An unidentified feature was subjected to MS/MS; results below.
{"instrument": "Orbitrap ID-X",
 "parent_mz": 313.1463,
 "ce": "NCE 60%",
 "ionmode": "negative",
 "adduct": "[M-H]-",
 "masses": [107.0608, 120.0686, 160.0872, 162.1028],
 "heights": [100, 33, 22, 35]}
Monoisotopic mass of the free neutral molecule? 314.1543. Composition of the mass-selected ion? C17H18FN4O-. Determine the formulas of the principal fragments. 162.1028 C9H12N3-; 160.0872 C9H10N3-; 120.0686 C7H8N2-; 107.0608 C6H7N2-. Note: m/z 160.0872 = C9H10N3-. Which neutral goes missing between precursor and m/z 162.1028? C8H6FNO. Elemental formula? C17H19FN4O. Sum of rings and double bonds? 10. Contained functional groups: urea, benzene ring, pyrazole, aryl fluoride. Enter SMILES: C1CN(C(=O)NCc2ccc(F)cc2)Cc2cc(C3CC3)nn21.
